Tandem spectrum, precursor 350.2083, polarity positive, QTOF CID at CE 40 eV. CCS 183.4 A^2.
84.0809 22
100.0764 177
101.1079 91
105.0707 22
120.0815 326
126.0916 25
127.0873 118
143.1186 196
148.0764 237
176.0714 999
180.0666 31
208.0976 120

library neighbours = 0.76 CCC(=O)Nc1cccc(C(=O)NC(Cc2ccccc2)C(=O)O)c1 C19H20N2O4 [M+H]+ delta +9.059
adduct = [M+H]+
candidate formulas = C21H26F3N (-2.0 ppm), C18H27N3O4 (+2.5 ppm), C16H32FN3S2 (-3.3 ppm), C11H24FN9O3 (+6.9 ppm), C15H31N3O4S (-7.2 ppm); 29 CHNOPSFCl formulas within 10 ppm
formula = C18H27N3O4
fragments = 208.0976 C11H14NO3+; 176.0714 C10H10NO2+; 148.0764 C9H10NO+; 143.1186 C7H15N2O+; 127.0873 C6H11N2O+; 120.0815 C8H10N+; 101.1079 C5H13N2+; 100.0764 C5H10NO+
smiles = CCCc1c(C(=O)N2CCCN(C(C)=O)CC2)[nH]c(C)c1C(=O)OC
